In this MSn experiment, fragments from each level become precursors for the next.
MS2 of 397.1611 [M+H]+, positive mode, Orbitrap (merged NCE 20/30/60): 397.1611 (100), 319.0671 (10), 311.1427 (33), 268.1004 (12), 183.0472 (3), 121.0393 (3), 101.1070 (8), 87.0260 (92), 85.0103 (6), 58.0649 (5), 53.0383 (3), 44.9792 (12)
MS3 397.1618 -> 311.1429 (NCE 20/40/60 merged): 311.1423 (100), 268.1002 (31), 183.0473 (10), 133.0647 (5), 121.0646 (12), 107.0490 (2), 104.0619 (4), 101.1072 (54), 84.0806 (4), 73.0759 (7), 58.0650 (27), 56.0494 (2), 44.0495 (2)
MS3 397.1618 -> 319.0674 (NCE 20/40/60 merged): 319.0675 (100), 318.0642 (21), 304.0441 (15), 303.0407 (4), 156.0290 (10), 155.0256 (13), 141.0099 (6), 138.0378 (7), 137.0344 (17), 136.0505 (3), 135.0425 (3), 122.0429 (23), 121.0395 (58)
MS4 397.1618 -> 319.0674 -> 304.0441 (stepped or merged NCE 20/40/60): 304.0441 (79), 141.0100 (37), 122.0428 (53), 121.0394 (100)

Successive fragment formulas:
C19H29N2O3S2+ -(C4H6S)-> C15H23N2O3S+
FORMULA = C19H28N2O3S2
SMILES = N1(C2CCSC2)CCCN(C(=O)CCc2ccc(S(C)(=O)=O)cc2)CC1
NAME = 3-(4-methanesulfonylphenyl)-1-[4-(thiolan-3-yl)-1,4-diazepan-1-yl]propan-1-one
